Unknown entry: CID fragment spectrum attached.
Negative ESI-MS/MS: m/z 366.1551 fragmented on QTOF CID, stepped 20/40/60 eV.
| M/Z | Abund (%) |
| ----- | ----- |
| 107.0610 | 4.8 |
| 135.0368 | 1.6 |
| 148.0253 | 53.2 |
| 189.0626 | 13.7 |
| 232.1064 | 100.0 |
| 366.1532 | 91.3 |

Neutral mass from [M-H]-: 366.1551 + 1.0073 = 367.1624 Da.
56 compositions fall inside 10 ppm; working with C17H20F3N5O (+1.0 ppm; RDBE 9).
Assign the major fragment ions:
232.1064 C10H13F3N3-, loss of C7H6N2O
189.0626 C8H8F3N2-, loss of C9H11N3O
107.0610 C6H7N2-, loss of C11H12F3N3O
Result: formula C17H20F3N5O, SMILES Cc1cnccc1NC(=O)N(C)CC1CCc2nc(C(F)(F)F)cn2C1
